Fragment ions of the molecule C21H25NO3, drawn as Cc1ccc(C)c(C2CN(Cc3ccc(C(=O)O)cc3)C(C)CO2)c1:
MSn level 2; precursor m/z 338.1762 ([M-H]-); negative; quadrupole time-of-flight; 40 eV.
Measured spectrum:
338.1758	5	C21H24NO3-
294.1880	5	C20H24NO-
236.1440	89	C17H18N-
234.1303	3	C17H16N-
156.0818	3	C11H10N-
147.0816	100	C10H11O-
133.0657	7	C9H9O-
132.0820	21	C9H10N-
129.0713	11	C10H9-
119.0870	37	C9H11-
118.0650	16	C8H8N-
105.0711	16	C8H9-
102.0346	2	C7H4N-
91.0551	12	C7H7-
90.0457	3	C7H6-
77.0402	3	C6H5-
